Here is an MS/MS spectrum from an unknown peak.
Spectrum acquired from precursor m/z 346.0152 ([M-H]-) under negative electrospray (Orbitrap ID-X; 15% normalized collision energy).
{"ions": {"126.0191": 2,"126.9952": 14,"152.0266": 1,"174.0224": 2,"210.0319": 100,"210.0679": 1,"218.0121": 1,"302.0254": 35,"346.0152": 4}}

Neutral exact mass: 347.0230
Give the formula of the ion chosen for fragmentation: C13H13ClNO6S-
Assigned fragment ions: 302.0254 C12H13ClNO4S-; 210.0319 C10H9ClNO2-; 126.9952 C6H4ClO-
What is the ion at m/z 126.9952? C6H4ClO-
Can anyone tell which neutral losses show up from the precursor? CO2 (carbon dioxide) to 302.0254
So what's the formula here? C13H14ClNO6S
Unsaturation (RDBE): 7
What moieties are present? carboxylic acid, amide, benzene ring, aryl chloride
Connectivity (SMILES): O=C(O)C1CS(=O)(=O)CCN1C(=O)COc1ccccc1Cl
